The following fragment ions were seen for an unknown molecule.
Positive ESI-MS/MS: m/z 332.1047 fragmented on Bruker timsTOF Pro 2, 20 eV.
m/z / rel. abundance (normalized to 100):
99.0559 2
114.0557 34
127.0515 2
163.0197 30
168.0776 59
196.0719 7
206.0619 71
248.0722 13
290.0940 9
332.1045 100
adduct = [M+H]+
formula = C16H14FN3O4
name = 4-(5-fluoro-1-benzofuran-2-carbonyl)-2-(5-methyl-1,3,4-oxadiazol-2-yl)morpholine
smiles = c1(C2CN(C(=O)c3cc4cc(F)ccc4o3)CCO2)nnc(C)o1
